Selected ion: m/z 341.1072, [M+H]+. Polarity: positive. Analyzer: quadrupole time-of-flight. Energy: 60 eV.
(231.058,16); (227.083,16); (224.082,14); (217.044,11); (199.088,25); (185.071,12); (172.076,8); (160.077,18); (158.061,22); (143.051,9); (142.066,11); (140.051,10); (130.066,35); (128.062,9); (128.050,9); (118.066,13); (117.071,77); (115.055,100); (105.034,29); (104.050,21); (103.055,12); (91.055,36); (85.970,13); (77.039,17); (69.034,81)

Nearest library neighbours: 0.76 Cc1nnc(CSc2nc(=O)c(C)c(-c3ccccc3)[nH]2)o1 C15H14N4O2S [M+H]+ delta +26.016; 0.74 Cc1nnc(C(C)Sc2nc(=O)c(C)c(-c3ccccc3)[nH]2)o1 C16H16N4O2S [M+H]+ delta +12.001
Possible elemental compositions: C17H16N4O2S (+1.5 ppm), C12H14F2N8S (-9.1 ppm), C14H17ClF4N2O (+9.9 ppm); 90 CHNOPSFCl formulas within 10 ppm
Give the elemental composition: C17H16N4O2S
Which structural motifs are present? thioether, benzene ring, pyrimidine
Elucidated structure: Cc1c(-c2ccccc2)[nH]c(SCc2nnc(C3CC3)o2)nc1=O
Name: 2-{[(5-cyclopropyl-1,3,4-oxadiazol-2-yl)methyl]sulfanyl}-5-methyl-6-phenyl-1,4-dihydropyrimidin-4-one
